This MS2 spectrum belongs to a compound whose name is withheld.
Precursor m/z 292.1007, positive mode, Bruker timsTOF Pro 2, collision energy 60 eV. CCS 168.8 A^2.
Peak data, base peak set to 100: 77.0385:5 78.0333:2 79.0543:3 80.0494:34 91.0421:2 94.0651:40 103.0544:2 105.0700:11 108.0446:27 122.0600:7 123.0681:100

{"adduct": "[M+H]+", "formula": "C15H17NO3S", "name": "1-methyl-4-{[(3-methylphenyl)methanesulfonyl]methyl}-1,2-dihydropyridin-2-one", "smiles": "Cc1cccc(CS(=O)(=O)Cc2ccn(C)c(=O)c2)c1"}
